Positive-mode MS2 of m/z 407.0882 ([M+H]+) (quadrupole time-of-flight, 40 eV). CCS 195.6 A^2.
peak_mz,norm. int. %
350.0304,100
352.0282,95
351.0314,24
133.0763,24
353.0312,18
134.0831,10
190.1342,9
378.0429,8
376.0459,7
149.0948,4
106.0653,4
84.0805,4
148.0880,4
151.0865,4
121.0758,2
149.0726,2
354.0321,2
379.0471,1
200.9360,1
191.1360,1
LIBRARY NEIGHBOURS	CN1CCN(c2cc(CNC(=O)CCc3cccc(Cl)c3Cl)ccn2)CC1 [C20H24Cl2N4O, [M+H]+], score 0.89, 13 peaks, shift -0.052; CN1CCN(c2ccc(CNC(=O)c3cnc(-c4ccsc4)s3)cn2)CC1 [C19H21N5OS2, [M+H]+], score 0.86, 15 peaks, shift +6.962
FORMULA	C18H20BrFN4O
SMILES	CN1CCN(c2ccc(CNC(=O)c3cc(Br)ccc3F)cn2)CC1
NAME	5-bromo-2-fluoro-N-{[6-(4-methylpiperazin-1-yl)pyridin-3-yl]methyl}benzamide
